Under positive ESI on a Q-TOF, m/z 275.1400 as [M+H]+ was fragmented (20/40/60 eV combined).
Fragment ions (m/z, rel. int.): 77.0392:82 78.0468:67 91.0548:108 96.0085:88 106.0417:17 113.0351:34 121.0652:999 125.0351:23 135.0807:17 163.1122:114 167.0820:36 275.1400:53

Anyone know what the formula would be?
C15H18N2O3
Which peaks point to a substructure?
121.0652 = methoxybenzyl, 91.0548 = benzyl/tropylium, 77.0392 = phenyl
Substructures:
amide, methoxy, benzene ring
Inferred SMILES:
C(c1ccc(OC)cc1)C(C)CNC(=O)c1ccon1
So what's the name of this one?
N-[3-(4-methoxyphenyl)-2-methylpropyl]-1,2-oxazole-3-carboxamide
